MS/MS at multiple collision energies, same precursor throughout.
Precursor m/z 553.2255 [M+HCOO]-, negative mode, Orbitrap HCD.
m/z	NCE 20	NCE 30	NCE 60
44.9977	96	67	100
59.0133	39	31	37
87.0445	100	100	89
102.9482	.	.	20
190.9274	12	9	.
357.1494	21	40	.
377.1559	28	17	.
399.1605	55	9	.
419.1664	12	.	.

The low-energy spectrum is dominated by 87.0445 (C4H7O2-), the high-energy spectrum by 44.9977 (CHO2-).
fragments	377.1559 C24H22FO3-, 87.0445 C4H7O2-, 59.0133 C2H3O2-, 44.9977 CHO2-
formula	C27H34F2O7
smiles	CCCC(=O)OC1(C(=O)COC(C)=O)CCC2C3CC(F)C4=CC(=O)C=CC4(C)C3(F)C(O)CC21C
name	difluprednate
